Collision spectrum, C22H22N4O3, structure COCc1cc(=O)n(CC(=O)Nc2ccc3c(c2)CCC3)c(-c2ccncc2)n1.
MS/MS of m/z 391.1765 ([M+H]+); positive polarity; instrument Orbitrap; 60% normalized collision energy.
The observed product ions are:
<218.0924, 100> C11H12N3O2+
<200.0819, 3> C11H10N3O+
<188.0818, 10> C10H10N3O+
<187.0740, 17> C10H9N3O+
<186.0663, 3> C10H8N3O+
<158.0712, 10> C9H8N3+
<146.0964, 4> C10H12N+
<146.0600, 2> C9H8NO+
<105.0448, 3> C6H5N2+
